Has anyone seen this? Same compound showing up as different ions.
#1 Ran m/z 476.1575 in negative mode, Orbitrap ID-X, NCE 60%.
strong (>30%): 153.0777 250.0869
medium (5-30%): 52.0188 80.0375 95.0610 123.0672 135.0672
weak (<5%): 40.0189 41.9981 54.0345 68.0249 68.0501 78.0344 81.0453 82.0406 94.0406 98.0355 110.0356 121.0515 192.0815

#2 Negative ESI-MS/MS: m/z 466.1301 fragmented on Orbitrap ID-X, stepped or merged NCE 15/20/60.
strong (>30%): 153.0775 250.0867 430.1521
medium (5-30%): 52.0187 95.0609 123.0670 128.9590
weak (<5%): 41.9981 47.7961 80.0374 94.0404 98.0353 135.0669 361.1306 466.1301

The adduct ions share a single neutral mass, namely 431.1593 from 476.1575 as [M+HCOO]-, 431.1607 from 466.1301 as [M+Cl]-.
{"formula": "C23H21N5O4", "fragments": "from the [M+HCOO]- precursor, 250.0869 C16H12NO2-, 153.0777 C6H9N4O-, 135.0672 C6H7N4-, 123.0672 C5H7N4-, 52.0188 C3H2N-", "smiles": "COC(=O)c1cccc(C#Cc2cccc(NC(=O)N3CCn4nnc(CO)c4C3)c2)c1"}
